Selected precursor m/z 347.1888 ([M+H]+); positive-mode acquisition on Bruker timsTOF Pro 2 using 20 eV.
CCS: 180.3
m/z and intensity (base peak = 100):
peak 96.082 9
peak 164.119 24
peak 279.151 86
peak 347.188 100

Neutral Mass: 346.1805
Formula: C18H23FN4O2
Groups: amide, tertiary amine, benzene ring, pyrrolidine, pyrazole, aryl fluoride
Smiles: C(C1CCCN1CC(=O)NCCOc1cccc(F)c1)n1cccn1
